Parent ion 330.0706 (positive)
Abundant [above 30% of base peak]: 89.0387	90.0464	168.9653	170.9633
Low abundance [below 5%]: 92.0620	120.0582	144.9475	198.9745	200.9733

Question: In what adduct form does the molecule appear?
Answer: [M+H]+
Question: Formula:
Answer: C14H20BrNO3
Question: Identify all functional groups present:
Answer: alcohol, methoxy, tertiary amine, benzene ring, pyrrolidine, aryl bromide
Question: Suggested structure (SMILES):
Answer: c1cc(Br)cc(OC)c1CN1CC(OC)CC1CO
Question: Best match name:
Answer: [(2S,4S)-1-[(4-bromo-2-methoxyphenyl)methyl]-4-methoxypyrrolidin-2-yl]methanol
Question: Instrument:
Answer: Bruker timsTOF Pro 2
Question: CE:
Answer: 60 eV
Question: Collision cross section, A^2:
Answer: 164.7
